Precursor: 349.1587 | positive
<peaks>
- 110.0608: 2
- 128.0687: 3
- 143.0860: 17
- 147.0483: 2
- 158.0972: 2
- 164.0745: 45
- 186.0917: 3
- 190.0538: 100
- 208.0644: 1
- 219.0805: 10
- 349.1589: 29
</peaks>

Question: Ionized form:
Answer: [M+H]+
Question: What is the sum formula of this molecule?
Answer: C18H24N2O3S
Question: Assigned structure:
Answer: CS(=O)(=O)CC1CCN(C(=O)NCC2C3Cc4ccccc4C23)C1
Question: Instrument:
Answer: Bruker timsTOF Pro 2
Question: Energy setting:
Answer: 20 eV
Question: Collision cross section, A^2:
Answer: 183.6
